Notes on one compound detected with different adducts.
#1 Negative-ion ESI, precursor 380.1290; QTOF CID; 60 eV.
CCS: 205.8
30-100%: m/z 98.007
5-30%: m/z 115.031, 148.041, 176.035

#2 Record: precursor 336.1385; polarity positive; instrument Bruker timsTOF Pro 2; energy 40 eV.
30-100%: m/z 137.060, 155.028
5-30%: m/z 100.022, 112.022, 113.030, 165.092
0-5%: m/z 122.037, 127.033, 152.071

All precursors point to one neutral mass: 335.1308 from 380.1290 as [M+HCOO]-; 335.1312 from 336.1385 as [M+H]+.
{"formula": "C16H21N3O3S", "fragments": "from the [M+HCOO]- precursor, 176.035 C9H6NO3-; 148.041 C8H6NO2-; 98.007 C4H4NS-", "smiles": "CCOc1ccc(CNC(=O)NCc2scnc2C)cc1OC", "name": "1-[(4-ethoxy-3-methoxyphenyl)methyl]-3-[(4-methyl-1,3-thiazol-5-yl)methyl]urea"}
